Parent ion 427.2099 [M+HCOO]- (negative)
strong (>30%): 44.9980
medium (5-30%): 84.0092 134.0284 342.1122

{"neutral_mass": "382.2117", "formula": "C20H26N6O2", "groups": "alcohol; methoxy; secondary amine; nitrile; benzene ring; pyrrolidine; pyrimidine", "smiles": "COc1ccc(CNCC2CC(O)CN2c2cc(N(C)C)ncn2)cc1C#N", "instrument": "Orbitrap ID-X", "collision_energy": "20% (normalized)"}
